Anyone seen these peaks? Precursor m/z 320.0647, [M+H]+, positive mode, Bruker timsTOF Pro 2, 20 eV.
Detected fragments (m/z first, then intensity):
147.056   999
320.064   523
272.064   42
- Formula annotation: C15H8F3N3O2
- Structure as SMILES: c1cc(F)c(F)c(F)c1NC(=O)c1cc(-c2cccnc2)on1
